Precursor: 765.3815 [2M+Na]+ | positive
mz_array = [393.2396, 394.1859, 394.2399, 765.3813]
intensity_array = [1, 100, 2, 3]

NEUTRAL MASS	371.1957
FORMULA	C19H25N5O3
FRAGMENTS	394.1859 C19H25N5NaO3+
INSTRUMENT	Bruker timsTOF Pro 2
COLLISION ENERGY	20 eV
CCS	274.4
